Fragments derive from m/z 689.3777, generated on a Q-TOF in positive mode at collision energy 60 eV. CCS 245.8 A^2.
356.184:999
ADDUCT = [2M+Na]+
NEUTRAL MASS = 333.1940
FORMULA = C19H27NO4
FRAGMENTS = 356.184 C19H27NNaO4+
